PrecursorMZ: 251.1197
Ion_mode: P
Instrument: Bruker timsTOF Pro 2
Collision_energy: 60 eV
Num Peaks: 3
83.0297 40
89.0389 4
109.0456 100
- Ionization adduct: [M+H]+
- Molecular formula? C13H15FN2O2
- Assign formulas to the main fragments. 109.0456 C7H6F+, 89.0389 C7H5+
- Are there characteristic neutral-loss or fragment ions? 109.0456 = fluorobenzyl
- Assigned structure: O=C1CC(N(CC)Cc2ccc(F)cc2)C(=O)N1
